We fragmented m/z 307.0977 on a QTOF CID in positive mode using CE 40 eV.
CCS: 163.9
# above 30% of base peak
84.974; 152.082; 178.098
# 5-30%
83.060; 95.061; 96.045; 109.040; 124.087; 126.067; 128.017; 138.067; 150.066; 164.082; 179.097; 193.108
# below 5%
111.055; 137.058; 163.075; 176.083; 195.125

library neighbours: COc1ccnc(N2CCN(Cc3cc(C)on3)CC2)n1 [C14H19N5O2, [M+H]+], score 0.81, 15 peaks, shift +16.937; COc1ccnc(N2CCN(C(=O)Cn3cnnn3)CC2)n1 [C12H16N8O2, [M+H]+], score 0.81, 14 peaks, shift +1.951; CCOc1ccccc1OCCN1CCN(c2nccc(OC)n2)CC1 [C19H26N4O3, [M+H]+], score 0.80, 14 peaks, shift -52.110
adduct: [M+H]+
neutral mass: 306.0899
candidate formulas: C7H17F2N4O5P (-0.1 ppm), C12H14N6O2S (+1.7 ppm), C9H12F6N4O (-3.6 ppm), C14H12F2N4O2 (-7.9 ppm); 60 CHNOPSFCl formulas within 10 ppm
formula: C12H14N6O2S
smiles: COc1ccnc(N2CCN(C(=O)c3csnn3)CC2)n1
name: 4-methoxy-2-[4-(1,2,3-thiadiazole-4-carbonyl)piperazin-1-yl]pyrimidine
